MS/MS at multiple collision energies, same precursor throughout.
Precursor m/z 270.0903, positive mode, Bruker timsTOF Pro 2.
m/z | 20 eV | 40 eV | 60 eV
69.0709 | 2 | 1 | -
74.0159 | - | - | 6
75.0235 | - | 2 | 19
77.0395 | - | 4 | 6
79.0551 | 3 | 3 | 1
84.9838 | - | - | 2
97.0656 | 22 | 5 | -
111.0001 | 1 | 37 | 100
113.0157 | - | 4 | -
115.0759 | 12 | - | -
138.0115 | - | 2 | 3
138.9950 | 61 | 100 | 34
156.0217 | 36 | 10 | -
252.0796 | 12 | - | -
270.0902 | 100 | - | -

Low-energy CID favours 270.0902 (C13H17ClNO3+), whereas high-energy CID favours 111.0001 (C6H4Cl+).
1. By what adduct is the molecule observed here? [M+H]+
2. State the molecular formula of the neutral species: C13H16ClNO3
3. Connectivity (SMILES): O=C(NC1(CCO)CCOC1)c1ccc(Cl)cc1
4. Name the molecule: 4-chloro-N-[3-(2-hydroxyethyl)oxolan-3-yl]benzamide
